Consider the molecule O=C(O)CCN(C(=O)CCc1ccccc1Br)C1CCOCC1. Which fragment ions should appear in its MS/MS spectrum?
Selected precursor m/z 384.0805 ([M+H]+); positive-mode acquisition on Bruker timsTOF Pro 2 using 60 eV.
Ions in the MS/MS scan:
70.067 103 C4H8N+
77.040 51 C6H5+
78.047 137 C6H6+
103.055 257 C8H7+
104.063 999 C8H8+
114.092 58 C6H12NO+
168.965 351 C7H6Br+
182.981 370 C8H8Br+
